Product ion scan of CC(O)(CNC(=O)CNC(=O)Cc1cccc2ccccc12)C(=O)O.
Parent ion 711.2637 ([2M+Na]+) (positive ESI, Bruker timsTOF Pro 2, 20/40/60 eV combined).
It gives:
abundant, above 30% of base peak	367.127 [C18H20N2NaO5+]
less abundant, 5-30%	305.127 [C17H18N2NaO2+], 321.121 [C17H18N2NaO3+], 349.116 [C18H18N2NaO4+]
low abundance, below 5%	331.105 [C18H16N2NaO3+]
